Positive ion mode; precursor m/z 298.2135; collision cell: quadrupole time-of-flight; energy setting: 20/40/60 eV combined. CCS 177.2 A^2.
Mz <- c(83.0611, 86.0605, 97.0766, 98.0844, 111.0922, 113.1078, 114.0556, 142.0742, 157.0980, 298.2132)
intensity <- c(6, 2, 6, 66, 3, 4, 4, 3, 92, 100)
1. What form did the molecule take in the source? [M+H]+
2. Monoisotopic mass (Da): 297.2052
3. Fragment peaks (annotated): 157.0980 C7H13N2O2+; 114.0556 C5H8NO2+; 113.1078 C6H13N2+; 98.0844 C5H10N2+; 97.0766 C5H9N2+; 83.0611 C4H7N2+
4. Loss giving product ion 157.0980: C8H15NO
5. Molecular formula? C15H27N3O3
6. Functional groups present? carboxylic acid, amide, tertiary amine, piperazine
7. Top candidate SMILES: CN(C(=O)CN1CCN(CC(=O)O)CC1)C1CCCCC1
